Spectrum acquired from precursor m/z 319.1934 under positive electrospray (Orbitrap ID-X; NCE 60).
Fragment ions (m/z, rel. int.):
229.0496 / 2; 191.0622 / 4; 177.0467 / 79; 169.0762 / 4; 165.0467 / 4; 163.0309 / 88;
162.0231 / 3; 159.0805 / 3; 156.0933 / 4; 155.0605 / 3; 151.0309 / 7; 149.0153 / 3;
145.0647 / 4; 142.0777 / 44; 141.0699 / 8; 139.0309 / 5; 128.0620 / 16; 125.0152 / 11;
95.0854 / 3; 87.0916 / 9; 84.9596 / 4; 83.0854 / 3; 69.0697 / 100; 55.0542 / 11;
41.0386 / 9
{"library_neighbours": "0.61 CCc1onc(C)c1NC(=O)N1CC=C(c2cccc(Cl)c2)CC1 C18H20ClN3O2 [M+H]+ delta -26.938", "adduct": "[M+H]+", "formula": "C19H27ClN2", "precursor_ion": "C19H28ClN2+", "fragments": "177.0467 C11H10Cl+, 163.0309 C10H8Cl+, 142.0777 C11H10+, 128.0620 C10H8+, 125.0152 C7H6Cl+, 69.0697 C5H9+, 55.0542 C4H7+, 41.0386 C3H5+", "smiles": "C1CNCCN1CC1=C(c2ccc(Cl)cc2)CC(C)(C)CC1"}
